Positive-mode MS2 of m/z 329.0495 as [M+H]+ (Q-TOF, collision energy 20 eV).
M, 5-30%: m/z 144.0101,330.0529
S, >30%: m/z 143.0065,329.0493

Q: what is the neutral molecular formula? C17H10ClFN2O2. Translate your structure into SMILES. c1cccc2c1oc1c(=O)n(Cc3ccc(F)cc3Cl)cnc12.
